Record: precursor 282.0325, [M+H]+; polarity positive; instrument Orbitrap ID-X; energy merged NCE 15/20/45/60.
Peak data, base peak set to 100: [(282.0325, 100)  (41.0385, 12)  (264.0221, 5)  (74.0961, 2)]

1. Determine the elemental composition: C13H9ClFNO3
2. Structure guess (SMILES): O=C(O)c1cn(C2CC2)c2cc(Cl)c(F)cc2c1=O
